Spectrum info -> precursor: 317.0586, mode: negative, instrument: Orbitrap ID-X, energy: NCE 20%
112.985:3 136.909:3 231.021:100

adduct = [M-H]-
candidate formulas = C17H15ClO4 (0.0 ppm), C16H15O5P (+0.5 ppm), C9H19ClN2O6S (+2.0 ppm), C12H18ClF3O2S (-2.9 ppm); 40 CHNOPSFCl formulas within 5 ppm
formula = C17H15ClO4
name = Fenofibric acid
smiles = CC(C)(Oc1ccc(C(=O)c2ccc(Cl)cc2)cc1)C(=O)O
